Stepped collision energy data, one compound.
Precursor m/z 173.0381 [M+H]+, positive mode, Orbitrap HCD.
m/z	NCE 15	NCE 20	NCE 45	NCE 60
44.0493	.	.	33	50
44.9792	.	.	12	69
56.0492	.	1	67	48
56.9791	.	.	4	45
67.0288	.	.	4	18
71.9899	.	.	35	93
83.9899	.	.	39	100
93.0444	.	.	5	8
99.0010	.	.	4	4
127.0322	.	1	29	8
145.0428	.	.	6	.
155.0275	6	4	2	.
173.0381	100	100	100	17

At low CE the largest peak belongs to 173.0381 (C6H9N2O2S+); by high CE, 83.9899 (C3H2NS+) is largest.
1. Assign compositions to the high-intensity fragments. 127.0322 C5H7N2S+; 83.9899 C3H2NS+; 44.0493 C2H6N+
2. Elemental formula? C6H8N2O2S
3. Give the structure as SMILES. CCNc1nc(C(=O)O)cs1
